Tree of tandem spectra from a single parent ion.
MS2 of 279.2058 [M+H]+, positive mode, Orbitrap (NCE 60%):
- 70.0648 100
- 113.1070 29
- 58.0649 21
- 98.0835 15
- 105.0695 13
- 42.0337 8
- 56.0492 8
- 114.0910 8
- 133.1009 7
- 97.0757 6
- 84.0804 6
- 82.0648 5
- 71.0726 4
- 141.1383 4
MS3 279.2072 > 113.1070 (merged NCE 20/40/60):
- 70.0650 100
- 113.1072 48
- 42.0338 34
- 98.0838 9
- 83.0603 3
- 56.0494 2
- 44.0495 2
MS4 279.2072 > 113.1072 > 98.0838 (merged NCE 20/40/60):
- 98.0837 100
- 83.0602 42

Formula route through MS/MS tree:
C16H27N2O2+ -(C10H14O2)-> C6H13N2+ -(CH3)-> C5H10N2+
formula	C16H26N2O2
smiles	Cc1cccc(OCC(O)CN2CCN(C)CC2)c1C
